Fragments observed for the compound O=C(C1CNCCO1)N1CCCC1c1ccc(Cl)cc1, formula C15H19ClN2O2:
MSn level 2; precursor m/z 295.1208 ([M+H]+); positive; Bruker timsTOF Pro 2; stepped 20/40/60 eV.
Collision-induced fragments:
m/z: 86.0604,114.0558,115.0550,125.0162,128.0623,129.0707,130.0782,165.0474,182.0737,194.0734,295.1212
norm. int.: 52,2,4,11,5,13,18,18,8,6,100
